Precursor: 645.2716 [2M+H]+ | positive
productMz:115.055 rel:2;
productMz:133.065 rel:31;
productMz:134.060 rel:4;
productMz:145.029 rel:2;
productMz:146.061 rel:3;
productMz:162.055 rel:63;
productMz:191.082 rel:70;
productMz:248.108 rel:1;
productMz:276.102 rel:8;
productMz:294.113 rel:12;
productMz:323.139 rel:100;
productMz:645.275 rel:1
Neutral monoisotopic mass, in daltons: 322.1317
Formula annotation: C19H18N2O3
Any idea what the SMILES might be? O=C1NCC(C(=O)NC2c3ccccc3CC2O)c2ccccc21
Instrument: Bruker timsTOF Pro 2
Energy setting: 20/40/60 eV combined
Collision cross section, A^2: 246.7
